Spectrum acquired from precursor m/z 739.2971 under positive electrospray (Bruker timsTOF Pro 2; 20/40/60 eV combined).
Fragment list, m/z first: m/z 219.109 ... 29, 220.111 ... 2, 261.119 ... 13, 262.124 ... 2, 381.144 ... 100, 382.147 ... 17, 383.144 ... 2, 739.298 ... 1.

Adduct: [2M+Na]+
Neutral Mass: 358.1538
Formula: C14H25F3N2O3S
